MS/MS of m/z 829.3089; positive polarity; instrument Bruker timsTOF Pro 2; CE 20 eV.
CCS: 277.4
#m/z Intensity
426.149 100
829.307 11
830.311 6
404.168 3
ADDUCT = [2M+Na]+
FORMULA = C22H23F2NO4
PRECURSOR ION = C44H46F4N2NaO8+
